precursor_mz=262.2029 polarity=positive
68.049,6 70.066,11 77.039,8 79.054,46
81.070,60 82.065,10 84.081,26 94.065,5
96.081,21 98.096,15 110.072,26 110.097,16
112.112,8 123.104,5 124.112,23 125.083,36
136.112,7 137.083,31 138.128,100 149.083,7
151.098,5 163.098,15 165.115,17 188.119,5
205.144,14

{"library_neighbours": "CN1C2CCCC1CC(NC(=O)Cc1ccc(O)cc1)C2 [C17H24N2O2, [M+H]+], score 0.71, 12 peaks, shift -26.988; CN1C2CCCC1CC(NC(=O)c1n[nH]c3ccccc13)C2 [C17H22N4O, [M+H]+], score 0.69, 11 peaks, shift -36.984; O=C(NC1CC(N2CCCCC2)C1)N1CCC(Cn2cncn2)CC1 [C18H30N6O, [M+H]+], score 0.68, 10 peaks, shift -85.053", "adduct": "[M+H]+", "neutral_mass": "261.1953", "candidate_formulas": "C14H23N5 (+1.1 ppm), C11H24FN5O (-3.3 ppm), C13H28ClN3 (-5.9 ppm), C13H27NO4 (+6.2 ppm)", "formula": "C14H23N5", "name": "N-[(1-cyclopropylpiperidin-2-yl)methyl]-5,6-dimethyl-1,2,4-triazin-3-amine", "smiles": "Cc1nnc(NCC2CCCCN2C2CC2)nc1C", "instrument": "Bruker timsTOF Pro 2", "collision_energy": "40 eV", "ccs": "160.5"}
